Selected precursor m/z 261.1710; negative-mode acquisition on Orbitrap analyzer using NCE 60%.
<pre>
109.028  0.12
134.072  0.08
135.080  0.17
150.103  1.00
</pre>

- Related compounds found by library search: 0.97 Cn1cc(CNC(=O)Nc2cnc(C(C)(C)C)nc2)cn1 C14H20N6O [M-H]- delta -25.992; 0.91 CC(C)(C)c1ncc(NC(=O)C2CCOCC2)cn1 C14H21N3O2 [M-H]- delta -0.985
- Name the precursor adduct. [M-H]-
- Formulas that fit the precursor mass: C13H26O5 (+1.0 ppm), C7H19FN10 (+1.7 ppm), C14H30S2 (-2.4 ppm), C14H22N4O (-4.1 ppm)
- Deduce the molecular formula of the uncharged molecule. C14H22N4O
- Which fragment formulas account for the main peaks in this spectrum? 150.103 C8H12N3-, 135.080 C7H9N3-, 134.072 C7H8N3-
- SMILES: CC1CC(NC(=O)Nc2cnc(C(C)(C)C)nc2)C1
